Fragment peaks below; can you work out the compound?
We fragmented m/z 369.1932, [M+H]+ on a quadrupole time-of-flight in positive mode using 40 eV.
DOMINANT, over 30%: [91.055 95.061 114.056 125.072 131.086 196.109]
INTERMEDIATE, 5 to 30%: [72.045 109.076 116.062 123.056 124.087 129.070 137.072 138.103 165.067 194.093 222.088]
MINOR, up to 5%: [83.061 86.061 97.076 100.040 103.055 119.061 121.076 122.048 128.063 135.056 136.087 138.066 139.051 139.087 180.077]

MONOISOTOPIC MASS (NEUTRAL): 368.1848. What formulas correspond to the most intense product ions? 196.109 C9H14N3O2+, 131.086 C10H11+, 125.072 C6H9N2O+, 114.056 C5H8NO2+, 91.055 C7H7+. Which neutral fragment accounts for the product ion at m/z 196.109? C11H11NO. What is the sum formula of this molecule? C20H24N4O3. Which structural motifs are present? amide, lactam, benzene ring, morpholine, pyrazole. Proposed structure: CN1C(=O)COC(C(=O)NCC2CC2c2ccccc2)C1c1cnn(C)c1.
